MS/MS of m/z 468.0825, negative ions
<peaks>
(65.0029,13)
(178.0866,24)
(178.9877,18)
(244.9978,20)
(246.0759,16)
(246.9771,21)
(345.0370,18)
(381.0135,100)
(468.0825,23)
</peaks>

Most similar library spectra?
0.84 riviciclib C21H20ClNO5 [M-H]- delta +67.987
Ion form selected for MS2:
[M-H]-
Theoretical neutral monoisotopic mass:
469.0904
Formula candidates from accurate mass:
C21H19F3NO6P (-0.9 ppm), C22H19ClF3NO5 (-1.3 ppm), C14H29Cl2N3O6S2 (+4.9 ppm); 186 CHNOPSFCl formulas within 5 ppm
Top-ranked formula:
C22H19ClF3NO5
Precursor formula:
C22H18ClF3NO5-
Propose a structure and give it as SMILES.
CN1CCC(c2c(O)cc(O)c3c(=O)cc(-c4ccc(C(F)(F)F)cc4Cl)oc23)C1CO
What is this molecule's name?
Voruciclib
MS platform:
Orbitrap ID-X
Which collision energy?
NCE 60
